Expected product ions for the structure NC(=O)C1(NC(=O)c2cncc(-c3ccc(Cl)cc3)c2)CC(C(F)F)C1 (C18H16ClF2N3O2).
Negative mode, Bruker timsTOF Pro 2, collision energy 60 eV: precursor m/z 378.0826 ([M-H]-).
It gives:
+++, > 30 %: 188.0275 [C11H7ClN-] | ++, 5–30 %: 282.0453,111.0203 [C4H3N2O2-],242.0256,255.0328 [C14H8ClN2O-],221.0731,126.0361 [C6H5FNO-],230.0376 | +, ≤ 5 %: 106.0291 [C6H4NO-],146.0424 [C6H6F2NO-],228.0236,145.0395
